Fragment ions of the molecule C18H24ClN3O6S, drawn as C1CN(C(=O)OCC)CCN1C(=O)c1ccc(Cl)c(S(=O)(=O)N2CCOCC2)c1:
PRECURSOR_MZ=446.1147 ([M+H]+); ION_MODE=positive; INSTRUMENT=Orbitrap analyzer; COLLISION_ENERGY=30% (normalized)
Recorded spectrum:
+++ [> 30 %]:
288.0092 [C11H11ClNO4S+], 306.0195
++ [5–30 %]:
84.0438 [C4H6NO+], 85.0516 [C4H7NO+], 374.0928 [C15H21ClN3O4S+]
+ [≤ 5 %]:
186.9607 [C7H4ClO2S+], 202.9564 [C7H4ClO3S+], 222.0306, 301.0406 [C12H14ClN2O3S+], 305.9792, 418.0842 [C16H21ClN3O6S+], 446.1138 [C18H25ClN3O6S+]
